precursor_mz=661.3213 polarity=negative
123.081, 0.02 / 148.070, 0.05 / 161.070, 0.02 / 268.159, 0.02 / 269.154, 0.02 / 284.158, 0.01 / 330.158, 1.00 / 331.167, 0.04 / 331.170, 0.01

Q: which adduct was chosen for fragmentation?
[2M-H]-
Molecular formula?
C16H21N5O3
Resolved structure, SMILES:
Cc1cc(N2CCC(C3CCC(C(=O)O)O3)CC2)n2ncnc2n1
Which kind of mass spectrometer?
Bruker timsTOF Pro 2
Energy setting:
stepped 20/40/60 eV
Collision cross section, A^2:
252.9
